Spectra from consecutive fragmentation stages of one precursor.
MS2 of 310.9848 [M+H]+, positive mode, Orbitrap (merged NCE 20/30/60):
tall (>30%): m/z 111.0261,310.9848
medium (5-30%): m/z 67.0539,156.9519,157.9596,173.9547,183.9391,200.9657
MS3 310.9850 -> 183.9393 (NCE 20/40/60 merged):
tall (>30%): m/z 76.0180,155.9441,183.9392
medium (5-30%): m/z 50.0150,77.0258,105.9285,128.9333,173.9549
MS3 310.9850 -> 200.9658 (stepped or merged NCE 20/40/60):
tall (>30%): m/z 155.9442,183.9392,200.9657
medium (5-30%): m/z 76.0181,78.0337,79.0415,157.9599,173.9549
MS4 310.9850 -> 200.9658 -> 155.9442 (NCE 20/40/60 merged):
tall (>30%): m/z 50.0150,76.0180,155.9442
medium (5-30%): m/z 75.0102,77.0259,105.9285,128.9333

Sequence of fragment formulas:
C12H12BrN2OS+ -(C6H9NS)-> C6H3BrNO+
C12H12BrN2OS+ -(C6H6S)-> C6H6BrN2O+ -(CH3NO)-> C5H3BrN+
FORMULA	C12H11BrN2OS
SMILES	O=C(NCCc1cccs1)c1cncc(Br)c1
NAME	5-bromo-N-[2-(2-thienyl)ethyl]nicotinamide
